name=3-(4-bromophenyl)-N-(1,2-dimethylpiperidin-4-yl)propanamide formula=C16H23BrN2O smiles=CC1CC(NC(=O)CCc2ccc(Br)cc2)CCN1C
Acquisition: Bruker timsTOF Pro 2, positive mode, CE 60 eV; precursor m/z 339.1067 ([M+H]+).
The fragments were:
BIG PEAKS, over 30% at m/z 104.0622 [C8H8+] 112.1122 [C7H14N+] 168.9653 [C7H6Br+].
MID-SIZE PEAKS, 5 to 30% at m/z 69.0700 [C5H9+] 70.0652 [C4H8N+] 77.0376 [C6H5+] 78.0464 [C6H6+] 79.0544 [C6H7+] 81.0697 [C6H9+] 84.0808 [C5H10N+] 89.0381 [C7H5+] 90.0458 [C7H6+] 97.0887 [C6H11N+] 103.0537 [C8H7+].
SMALL PEAKS, up to 5% at m/z 82.0639 [C5H8N+] 83.0845 [C6H11+] 182.9787 [C8H8Br+] 184.9827.
